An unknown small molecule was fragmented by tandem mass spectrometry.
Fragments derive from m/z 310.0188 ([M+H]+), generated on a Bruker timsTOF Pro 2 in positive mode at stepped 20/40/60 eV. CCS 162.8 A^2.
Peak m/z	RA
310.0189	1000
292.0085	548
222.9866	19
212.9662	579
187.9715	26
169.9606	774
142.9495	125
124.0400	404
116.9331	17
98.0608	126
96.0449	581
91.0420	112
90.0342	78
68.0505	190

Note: [M+H]+ assumed; M = 310.0188 - 1.0073 = 309.0115 Da.
Allowing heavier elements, C12H12BrN3O2 fits at +0.8 ppm (RDBE 8).
With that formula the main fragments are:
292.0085 C12H11BrN3O+, loss of water (H2O)
212.9662 C7H6BrN2O+, loss of C5H7NO
169.9606 C6H5BrN+, loss of C6H8N2O2
124.0400 C6H6NO2+, loss of C6H7BrN2
96.0449 C5H6NO+, loss of C7H7BrN2O
Fragments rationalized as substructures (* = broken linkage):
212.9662 *C(=O)NCc1cc(Br)ccn1
169.9606 *Cc1cc(Br)ccn1
124.0400 *C(=O)c1oc(C)nc1C
96.0449 *c1oc(C)nc1C
So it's N(Cc1cc(Br)ccn1)C(=O)c1oc(C)nc1C, which fits C12H12BrN3O2.
